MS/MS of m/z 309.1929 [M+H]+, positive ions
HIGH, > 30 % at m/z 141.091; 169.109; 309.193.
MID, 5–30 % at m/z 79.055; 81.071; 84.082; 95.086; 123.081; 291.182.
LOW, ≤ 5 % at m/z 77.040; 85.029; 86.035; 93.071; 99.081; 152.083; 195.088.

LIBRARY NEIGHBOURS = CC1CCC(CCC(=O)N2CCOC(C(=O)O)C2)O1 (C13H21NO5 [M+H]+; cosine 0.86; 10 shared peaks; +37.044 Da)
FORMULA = C15H24N4O3
PRECURSOR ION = C15H25N4O3+
FRAGMENTS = 169.109 C7H13N4O+; 141.091 C8H13O2+; 123.081 C8H11O+
DIAGNOSTIC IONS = 84.082 = tetrahydropyridinium (piperidine type)
SMILES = CC1CCC(CCC(=O)N2CCC(n3cn[nH]c3=O)CC2)O1
NAME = 4-{1-[3-(5-methyloxolan-2-yl)propanoyl]piperidin-4-yl}-4,5-dihydro-1H-1,2,4-triazol-5-one
INSTRUMENT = Bruker timsTOF Pro 2
COLLISION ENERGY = stepped 20/40/60 eV
CCS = 170.4
